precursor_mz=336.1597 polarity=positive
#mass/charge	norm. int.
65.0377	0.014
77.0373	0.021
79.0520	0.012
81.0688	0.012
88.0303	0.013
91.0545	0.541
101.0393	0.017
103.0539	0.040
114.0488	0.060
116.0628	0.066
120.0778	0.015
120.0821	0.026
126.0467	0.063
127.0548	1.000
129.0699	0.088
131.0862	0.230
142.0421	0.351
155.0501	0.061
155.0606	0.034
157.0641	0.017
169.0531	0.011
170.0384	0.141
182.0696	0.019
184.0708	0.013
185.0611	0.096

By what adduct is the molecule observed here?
[M+H]+
What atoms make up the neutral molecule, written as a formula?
C21H21NO3
Structural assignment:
c12ccccc1cc(OC)c(C(=O)N(CCO)Cc1ccccc1)c2
Compound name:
N-benzyl-N-(2-hydroxyethyl)-3-methoxynaphthalene-2-carboxamide
Instrument:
Bruker timsTOF Pro 2
Which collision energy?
60 eV
CCS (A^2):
179.8
